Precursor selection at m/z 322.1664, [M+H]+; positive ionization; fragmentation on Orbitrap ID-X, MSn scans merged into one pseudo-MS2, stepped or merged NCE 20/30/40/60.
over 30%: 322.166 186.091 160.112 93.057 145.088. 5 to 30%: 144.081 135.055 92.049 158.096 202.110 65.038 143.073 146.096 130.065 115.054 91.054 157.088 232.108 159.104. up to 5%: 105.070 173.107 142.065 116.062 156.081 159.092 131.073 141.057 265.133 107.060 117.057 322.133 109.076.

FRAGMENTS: 135.055 C7H7N2O+, 105.070 C8H9+, 93.057 C6H7N+, 92.049 C6H6N+, 91.054 C7H7+
FORMULA: C18H19N5O
SMILES: Cc1ccc(-n2nnc(C(=O)NCc3cccnc3)c2C)c(C)c1
